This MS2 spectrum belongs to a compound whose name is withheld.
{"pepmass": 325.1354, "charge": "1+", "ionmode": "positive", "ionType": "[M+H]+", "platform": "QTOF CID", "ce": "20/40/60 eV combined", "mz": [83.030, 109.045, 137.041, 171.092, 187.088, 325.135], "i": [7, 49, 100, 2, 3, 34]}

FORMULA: C19H17FN2O2
SMILES: O=C(c1ccc(CF)cc1)N1CCC2(C1)C(=O)Nc1ccccc12
